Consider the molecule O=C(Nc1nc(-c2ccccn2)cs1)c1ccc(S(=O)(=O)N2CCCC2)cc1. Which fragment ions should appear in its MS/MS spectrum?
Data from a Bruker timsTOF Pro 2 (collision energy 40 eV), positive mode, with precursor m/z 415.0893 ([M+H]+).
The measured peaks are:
MINOR (0-5%) | 118.032 [C4H8NOS+],146.097,240.050,280.054 [C15H10N3OS+],281.062,397.079 [C19H17N4O2S2+]
INTERMEDIATE (5-30%) | 105.034 [C7H5O+],415.089 [C19H19N4O3S2+]
DOMINANT (30-100%) | 174.092,238.054 [C11H12NO3S+]
